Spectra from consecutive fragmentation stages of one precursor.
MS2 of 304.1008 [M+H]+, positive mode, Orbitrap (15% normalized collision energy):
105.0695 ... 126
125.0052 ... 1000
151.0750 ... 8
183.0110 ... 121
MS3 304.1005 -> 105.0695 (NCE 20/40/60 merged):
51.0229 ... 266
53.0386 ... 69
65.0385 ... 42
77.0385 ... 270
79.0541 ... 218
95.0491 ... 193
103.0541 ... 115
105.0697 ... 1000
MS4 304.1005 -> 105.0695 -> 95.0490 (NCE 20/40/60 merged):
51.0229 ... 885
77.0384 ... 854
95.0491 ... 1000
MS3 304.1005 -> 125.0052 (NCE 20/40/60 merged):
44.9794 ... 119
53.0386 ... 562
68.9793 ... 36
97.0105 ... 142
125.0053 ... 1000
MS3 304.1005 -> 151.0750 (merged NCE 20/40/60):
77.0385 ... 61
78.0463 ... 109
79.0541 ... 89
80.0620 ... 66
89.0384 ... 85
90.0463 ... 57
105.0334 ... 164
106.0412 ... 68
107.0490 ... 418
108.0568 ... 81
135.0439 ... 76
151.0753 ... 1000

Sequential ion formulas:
C16H18NO3S+ -(C8H9NO3S)-> C8H9+
C16H18NO3S+ -(C10H13NO2)-> C6H5OS+
Predicted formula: C16H17NO3S
Give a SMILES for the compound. Cc1cccc(CNC(=O)COC(=O)c2ccc(C)s2)c1
